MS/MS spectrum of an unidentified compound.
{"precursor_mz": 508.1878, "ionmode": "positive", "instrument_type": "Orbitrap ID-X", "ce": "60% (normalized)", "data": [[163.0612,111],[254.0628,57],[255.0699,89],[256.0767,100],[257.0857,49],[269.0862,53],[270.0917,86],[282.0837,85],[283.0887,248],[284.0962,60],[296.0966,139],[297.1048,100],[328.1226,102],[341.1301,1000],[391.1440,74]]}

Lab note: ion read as [M+H]+, so M = 508.1878 - 1.0073 = 507.1805 Da.
The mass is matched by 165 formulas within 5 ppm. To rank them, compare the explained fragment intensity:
C23H25N9O3S +0.8 ppm, 100%
C23H31ClN5O4P +0.6 ppm, 93%
C23H30F5N3S2 +0.8 ppm, 93%
C25H28F3N3O3S +0.3 ppm, 92%
Looks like C23H25N9O3S is the answer: fragments fit, +0.8 ppm, RDBE 16.
Fragment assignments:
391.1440 C19H19N8S+, loss of C4H7NO3
328.1226 C16H18N5OS+, loss of C7H8N4O2
296.0966 C15H14N5S+, loss of C8H12N4O3
284.0962 C14H14N5S+, loss of C9H12N4O3
269.0862 C14H13N4S+, loss of C9H13N5O3
257.0857 C13H13N4S+, loss of C10H13N5O3
255.0699 C13H11N4S+, loss of C10H15N5O3
163.0612 C7H7N4O+, loss of C16H19N5O2S
Q: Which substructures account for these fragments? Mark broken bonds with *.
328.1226 *c1cc2nc(-c3ccc(NC)nc3)nc(N3CCOCC3)c2s1
284.0962 *c1nc(-c2ccc(NC)nc2)nc2cc(CN(*)C)sc12
257.0857 *Cc1cc2nc(-c3ccc(NC)nc3)nc(*)c2s1
255.0699 *Cc1cc2nc(-c3ccc(NC)nc3)nc(*)c2s1
Verdict: CNc1ccc(-c2nc(N3CCOCC3)c3sc(CN(C)c4ncc(C(=O)NO)cn4)cc3n2)cn1 (formula C23H25N9O3S).
